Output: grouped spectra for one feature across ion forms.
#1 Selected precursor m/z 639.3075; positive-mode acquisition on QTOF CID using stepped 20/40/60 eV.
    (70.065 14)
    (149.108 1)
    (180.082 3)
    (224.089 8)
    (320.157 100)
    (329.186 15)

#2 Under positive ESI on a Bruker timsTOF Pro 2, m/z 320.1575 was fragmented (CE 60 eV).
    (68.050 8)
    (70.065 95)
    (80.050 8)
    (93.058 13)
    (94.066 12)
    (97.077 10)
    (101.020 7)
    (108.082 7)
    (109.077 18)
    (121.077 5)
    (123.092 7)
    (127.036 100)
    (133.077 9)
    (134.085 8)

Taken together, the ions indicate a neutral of 319.1501 from 639.3075 as [2M+H]+; 319.1502 from 320.1575 as [M+H]+.
FORMULA	C17H19F2N3O
FRAGMENTS	from the [2M+H]+ precursor, 320.157 C17H20F2N3O+; 70.065 C4H8N+
SMILES	c1(F)cc(CC(=O)N2CCCC2c2c(C)n[nH]c2C)ccc1F
